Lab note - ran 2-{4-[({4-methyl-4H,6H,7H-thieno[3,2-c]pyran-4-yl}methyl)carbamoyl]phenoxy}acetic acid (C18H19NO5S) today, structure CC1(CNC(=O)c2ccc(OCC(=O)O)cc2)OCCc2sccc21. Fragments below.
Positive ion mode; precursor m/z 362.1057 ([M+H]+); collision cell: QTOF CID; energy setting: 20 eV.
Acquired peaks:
111.027:0.10 "C6H7S+"
149.043:0.11 "C9H9S+"
166.070:0.17 "C9H12NS+"
179.035:1.00 "C9H7O4+"
196.061:0.10 "C9H10NO4+"
362.106:0.41 "C18H20NO5S+"
